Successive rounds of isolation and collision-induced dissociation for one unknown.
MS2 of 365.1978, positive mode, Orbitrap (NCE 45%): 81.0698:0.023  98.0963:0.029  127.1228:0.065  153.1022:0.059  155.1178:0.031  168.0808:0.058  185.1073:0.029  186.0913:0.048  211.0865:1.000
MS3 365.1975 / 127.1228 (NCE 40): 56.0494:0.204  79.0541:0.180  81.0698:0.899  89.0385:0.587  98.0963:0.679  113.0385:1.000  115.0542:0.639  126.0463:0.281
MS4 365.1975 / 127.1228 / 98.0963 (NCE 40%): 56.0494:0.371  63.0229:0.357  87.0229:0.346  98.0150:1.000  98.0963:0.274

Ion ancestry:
C21H25N4O2+, minus C14H10N2O2 gives C7H15N2+, minus CH3N gives C6H12N+
{"adduct": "[M+H]+", "formula": "C21H24N4O2", "smiles": "Cc1nc(NC(=O)N2CC(=O)NC3CCCCC32)ccc1-c1ccccc1"}
